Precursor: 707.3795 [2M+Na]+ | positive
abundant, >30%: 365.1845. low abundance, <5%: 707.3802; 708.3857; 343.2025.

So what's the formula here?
C20H26N2O3
Annotate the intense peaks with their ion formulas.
365.1845 C20H26N2NaO3+
Instrument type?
Bruker timsTOF Pro 2
Energy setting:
stepped 20/40/60 eV
Collision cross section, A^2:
277.5
